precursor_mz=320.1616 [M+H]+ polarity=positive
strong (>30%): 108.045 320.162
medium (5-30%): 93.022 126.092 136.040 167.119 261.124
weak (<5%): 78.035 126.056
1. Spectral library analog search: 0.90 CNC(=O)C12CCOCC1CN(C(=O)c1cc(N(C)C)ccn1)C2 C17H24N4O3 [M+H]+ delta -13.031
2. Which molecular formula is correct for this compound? C16H21N3O4
3. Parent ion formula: C16H22N3O4+
4. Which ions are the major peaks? 261.124 C14H17N2O3+; 167.119 C9H15N2O+; 136.040 C7H6NO2+; 108.045 C6H6NO+; 93.022 C5H3NO+
5. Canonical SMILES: C12COCCC1(C(=O)NC)CN(C(=O)c1cc(OC)ccn1)C2
6. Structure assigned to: (3aR,7aR)-2-(4-methoxypyridine-2-carbonyl)-N-methyl-octahydropyrano[3,4-c]pyrrole-7a-carboxamide
7. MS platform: Bruker timsTOF Pro 2
8. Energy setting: 20/40/60 eV combined
9. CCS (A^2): 173.8
